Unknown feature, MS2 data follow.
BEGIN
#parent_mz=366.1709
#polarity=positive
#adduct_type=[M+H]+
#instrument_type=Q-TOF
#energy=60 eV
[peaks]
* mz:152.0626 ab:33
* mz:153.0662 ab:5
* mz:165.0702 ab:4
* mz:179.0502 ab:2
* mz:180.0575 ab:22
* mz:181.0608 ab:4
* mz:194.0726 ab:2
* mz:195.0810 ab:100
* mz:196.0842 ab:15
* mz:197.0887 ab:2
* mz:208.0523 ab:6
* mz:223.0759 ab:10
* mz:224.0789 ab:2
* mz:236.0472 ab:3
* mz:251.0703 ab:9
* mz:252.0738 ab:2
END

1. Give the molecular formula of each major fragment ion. 223.0759 C15H11O2+, 195.0810 C14H11O+, 180.0575 C13H8O+
2. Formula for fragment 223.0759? C15H11O2+
3. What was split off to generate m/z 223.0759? C7H13NO2
4. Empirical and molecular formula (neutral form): C22H23NO4
5. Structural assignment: CC(NC(=O)c1oc2cc(OC)ccc2c1-c1ccccc1)C1CCCO1
